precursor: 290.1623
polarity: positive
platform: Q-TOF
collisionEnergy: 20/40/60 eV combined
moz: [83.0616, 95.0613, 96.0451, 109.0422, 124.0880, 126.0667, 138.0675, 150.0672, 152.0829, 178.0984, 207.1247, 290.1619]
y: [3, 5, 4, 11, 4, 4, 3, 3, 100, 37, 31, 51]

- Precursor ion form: [M+H]+
- What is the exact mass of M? 289.1539
- Parent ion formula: C14H20N5O2+
- Write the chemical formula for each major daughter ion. 124.0880 C6H10N3+; 109.0422 C5H5N2O+; 96.0451 C5H6NO+; 95.0613 C5H7N2+; 83.0616 C4H7N2+
- The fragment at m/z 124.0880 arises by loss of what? C8H10N2O2
- Neutral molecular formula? C14H19N5O2
- Molecular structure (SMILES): COc1ccnc(N2CCN(Cc3cc(C)on3)CC2)n1
- Which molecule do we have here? 4-methoxy-2-{4-[(5-methyl-1,2-oxazol-3-yl)methyl]piperazin-1-yl}pyrimidine
